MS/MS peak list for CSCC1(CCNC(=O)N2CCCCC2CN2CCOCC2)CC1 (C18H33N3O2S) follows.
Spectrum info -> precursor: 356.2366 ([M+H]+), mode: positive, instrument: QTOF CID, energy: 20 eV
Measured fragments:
185.166=999 C10H21N2O+, 356.237=323 C18H34N3O2S+, 269.169=265 C14H25N2OS+, 98.097=50 C6H12N+, 129.074=38 C7H13S+
